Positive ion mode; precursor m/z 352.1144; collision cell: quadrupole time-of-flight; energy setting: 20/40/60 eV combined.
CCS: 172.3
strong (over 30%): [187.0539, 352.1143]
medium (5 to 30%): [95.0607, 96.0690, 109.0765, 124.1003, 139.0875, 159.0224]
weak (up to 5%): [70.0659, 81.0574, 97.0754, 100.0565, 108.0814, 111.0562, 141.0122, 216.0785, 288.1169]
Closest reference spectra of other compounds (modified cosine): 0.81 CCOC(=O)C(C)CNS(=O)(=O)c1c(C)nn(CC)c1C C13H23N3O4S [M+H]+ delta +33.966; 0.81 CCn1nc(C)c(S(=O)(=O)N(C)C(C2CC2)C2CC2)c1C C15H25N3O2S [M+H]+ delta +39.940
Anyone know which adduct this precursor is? [M+H]+
Which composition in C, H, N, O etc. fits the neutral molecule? C13H19F2N3O4S
Identify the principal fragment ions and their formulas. 288.1169 C12H19FN3O2S+; 187.0539 C7H11N2O2S+; 159.0224 C5H7N2O2S+; 141.0122 C5H5N2OS+; 124.1003 C7H12N2+; 109.0765 C6H9N2+; 96.0690 C5H8N2+; 95.0607 C5H7N2+
Which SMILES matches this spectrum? CCn1nc(C)c(S(=O)(=O)N2CCC(C(=O)O)C(F)(F)C2)c1C
